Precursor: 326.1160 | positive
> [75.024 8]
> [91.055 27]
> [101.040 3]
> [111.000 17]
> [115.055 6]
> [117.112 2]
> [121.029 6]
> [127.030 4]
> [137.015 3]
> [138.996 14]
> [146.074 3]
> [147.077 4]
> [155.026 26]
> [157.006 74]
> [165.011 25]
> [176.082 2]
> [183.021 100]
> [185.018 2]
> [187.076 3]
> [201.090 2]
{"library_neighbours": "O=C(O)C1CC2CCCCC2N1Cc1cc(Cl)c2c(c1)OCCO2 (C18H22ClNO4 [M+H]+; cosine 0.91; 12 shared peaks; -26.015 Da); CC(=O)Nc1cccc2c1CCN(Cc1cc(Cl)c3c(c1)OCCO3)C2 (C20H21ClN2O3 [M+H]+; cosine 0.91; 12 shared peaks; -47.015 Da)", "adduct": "[M+H]+", "formula": "C16H20ClNO4", "diagnostic_ions": "91.055 = benzyl/tropylium", "smiles": "CC1(C)COCCN1C(=O)Cc1cc(Cl)c2c(c1)OCCO2", "name": "2-(8-chloro-2,3-dihydro-1,4-benzodioxin-6-yl)-1-(3,3-dimethylmorpholin-4-yl)ethan-1-one", "instrument": "Bruker timsTOF Pro 2", "collision_energy": "60 eV", "ccs": "253.1"}
